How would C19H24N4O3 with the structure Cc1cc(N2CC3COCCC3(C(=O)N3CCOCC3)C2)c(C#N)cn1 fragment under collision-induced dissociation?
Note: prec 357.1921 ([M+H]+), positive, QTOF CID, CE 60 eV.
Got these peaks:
strong (>30%): 100.0760 [C5H10NO+] 146.0716 [C8H8N3+]
medium (5-30%): 93.0576 [C6H7N+] 118.0528 [C7H6N2+] 119.0606 [C7H7N2+] 134.0717 [C7H8N3+] 184.0876 [C11H10N3+] 197.0960 198.1029 [C12H12N3+] 212.1188 [C13H14N3+] 242.1298 [C14H16N3O+]
weak (<5%): 70.0658 [C4H8N+] 79.0552 [C6H7+] 92.0498 [C6H6N+] 105.0450 [C6H5N2+] 106.0527 [C6H6N2+] 133.0636 185.0999 196.0921 210.1031 [C13H12N3+]
Ion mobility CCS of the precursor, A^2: 189.6
